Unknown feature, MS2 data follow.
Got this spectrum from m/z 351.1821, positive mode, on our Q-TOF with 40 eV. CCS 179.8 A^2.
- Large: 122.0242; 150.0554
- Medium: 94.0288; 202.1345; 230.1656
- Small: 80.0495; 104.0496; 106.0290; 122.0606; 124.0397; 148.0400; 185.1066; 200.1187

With [M+H]+ as the ion type, we get M = 351.1821 - 1.0073 = 350.1748.
10 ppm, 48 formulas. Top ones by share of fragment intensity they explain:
C20H22N4O2 +1.6 ppm, 100%
C17H23FN4O3 -1.7 ppm, 100%
C18H27N2O3P -3.2 ppm, 100%
C15H23ClN8 +4.0 ppm, 100%
Same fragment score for C20H22N4O2 and C15H23ClN8; reported formula C20H22N4O2 (error +1.6 ppm, RDBE 12).
Fragment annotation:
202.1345 C12H16N3+, loss of C8H7NO2
150.0554 C8H8NO2+, loss of C12H15N3
124.0397 C6H6NO2+, loss of C14H17N3
122.0242 C6H4NO2+, loss of C14H19N3
94.0288 C5H4NO+, loss of C15H19N3O
These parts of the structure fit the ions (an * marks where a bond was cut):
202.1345 *N1CCC(c2nc3ccccc3[nH]2)CC1
150.0554 *C(=O)c1cccnc1OCC
124.0397 *Oc1ncccc1C(*)=O
122.0242 *Oc1ncccc1C(*)=O
Match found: C20H22N4O2 / CCOc1ncccc1C(=O)N1CCC(c2nc3ccccc3[nH]2)CC1
